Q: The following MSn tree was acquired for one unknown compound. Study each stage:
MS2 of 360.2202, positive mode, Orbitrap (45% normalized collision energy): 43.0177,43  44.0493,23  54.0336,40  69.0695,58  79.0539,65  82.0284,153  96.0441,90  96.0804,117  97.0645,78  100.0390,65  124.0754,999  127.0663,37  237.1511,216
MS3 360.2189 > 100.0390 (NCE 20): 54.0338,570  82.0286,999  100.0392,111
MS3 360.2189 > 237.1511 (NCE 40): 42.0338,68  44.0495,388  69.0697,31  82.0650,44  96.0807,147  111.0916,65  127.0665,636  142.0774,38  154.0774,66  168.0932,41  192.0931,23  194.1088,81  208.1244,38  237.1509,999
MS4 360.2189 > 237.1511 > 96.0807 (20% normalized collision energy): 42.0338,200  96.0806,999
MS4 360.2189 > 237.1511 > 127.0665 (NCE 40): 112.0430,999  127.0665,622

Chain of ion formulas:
C19H27FN5O+ -(C7H9NO)-> C12H18FN4+ -(C6H8FN3)-> C6H10N+
C19H27FN5O+ -(C7H9NO)-> C12H18FN4+ -(C6H10N2)-> C6H8FN2+
{"adduct": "[M+H]+", "formula": "C19H26FN5O", "smiles": "CC(C)c1ocnc1CN1CC2CN(c3ncnc(CC)c3F)CC2C1"}
